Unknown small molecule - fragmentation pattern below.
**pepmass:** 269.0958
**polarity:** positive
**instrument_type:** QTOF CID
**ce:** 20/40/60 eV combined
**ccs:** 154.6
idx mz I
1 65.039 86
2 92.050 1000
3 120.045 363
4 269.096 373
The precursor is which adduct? [M+H]+
Give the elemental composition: C12H16N2O3S
Which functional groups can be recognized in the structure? amide, pyridine
Annotated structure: Cc1cccc(C(=O)N(C)C2CCS(=O)(=O)C2)n1
